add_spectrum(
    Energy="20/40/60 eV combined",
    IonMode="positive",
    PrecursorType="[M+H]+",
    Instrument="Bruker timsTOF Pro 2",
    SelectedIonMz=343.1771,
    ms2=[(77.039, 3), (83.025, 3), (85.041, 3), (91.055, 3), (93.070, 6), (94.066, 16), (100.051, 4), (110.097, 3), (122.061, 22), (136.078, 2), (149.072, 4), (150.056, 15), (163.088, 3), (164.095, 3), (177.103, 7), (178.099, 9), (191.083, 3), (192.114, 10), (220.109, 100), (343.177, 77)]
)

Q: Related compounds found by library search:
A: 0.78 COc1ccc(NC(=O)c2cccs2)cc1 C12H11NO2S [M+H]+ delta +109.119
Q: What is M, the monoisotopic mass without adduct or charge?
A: 342.1692
Q: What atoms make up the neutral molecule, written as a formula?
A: C18H22N4O3
Q: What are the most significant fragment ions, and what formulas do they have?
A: 220.109 C11H14N3O2+, 122.061 C7H8NO+, 94.066 C6H8N+
Q: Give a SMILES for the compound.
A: Cc1nnc(C23CCCC2CN(C(=O)c2oc(C4CC4)nc2C)C3)o1
